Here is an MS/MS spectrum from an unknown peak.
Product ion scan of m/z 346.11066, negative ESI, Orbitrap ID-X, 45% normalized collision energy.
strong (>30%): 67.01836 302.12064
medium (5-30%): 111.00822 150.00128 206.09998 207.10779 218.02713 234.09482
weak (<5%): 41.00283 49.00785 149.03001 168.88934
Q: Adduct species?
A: [M-H]-
Q: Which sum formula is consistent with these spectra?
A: C18H21NO4S
Q: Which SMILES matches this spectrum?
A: CC(C)(C)C1CCc2c(sc(NC(=O)c3ccco3)c2C(=O)O)C1
Q: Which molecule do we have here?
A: CaCCinh-A01
